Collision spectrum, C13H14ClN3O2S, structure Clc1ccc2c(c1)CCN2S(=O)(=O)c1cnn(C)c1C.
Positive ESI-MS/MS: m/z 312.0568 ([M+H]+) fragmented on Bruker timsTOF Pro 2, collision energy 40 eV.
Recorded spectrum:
80.049	7	C5H6N+
95.060	21	C5H7N2+
96.069	57	C5H8N2+
97.076	61	C5H9N2+
117.058	35	C8H7N+
144.033	8
152.026	54	C8H7ClN+
152.978	4
153.034	100
154.030	3
161.038	26
161.044	7
CCS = 241.2
